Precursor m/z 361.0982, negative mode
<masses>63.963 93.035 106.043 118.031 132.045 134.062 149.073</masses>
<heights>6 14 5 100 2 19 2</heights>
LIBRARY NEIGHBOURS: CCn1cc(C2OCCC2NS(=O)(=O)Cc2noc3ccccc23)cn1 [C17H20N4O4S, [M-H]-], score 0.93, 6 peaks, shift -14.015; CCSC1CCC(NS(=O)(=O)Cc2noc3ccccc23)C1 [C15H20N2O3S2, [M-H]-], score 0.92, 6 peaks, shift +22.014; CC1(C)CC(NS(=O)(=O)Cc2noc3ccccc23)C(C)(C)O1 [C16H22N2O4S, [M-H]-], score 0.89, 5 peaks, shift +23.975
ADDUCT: [M-H]-
FORMULA: C16H18N4O4S
FRAGMENTS: 134.062 C8H8NO-; 118.031 C7H4NO-; 63.963 O2S-
GROUPS: sulfonamide; benzene ring; pyrazole
SMILES: Cn1cc(C2OCCC2NS(=O)(=O)Cc2noc3ccccc23)cn1
INSTRUMENT: Bruker timsTOF Pro 2
COLLISION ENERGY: 40 eV
CCS: 180.9
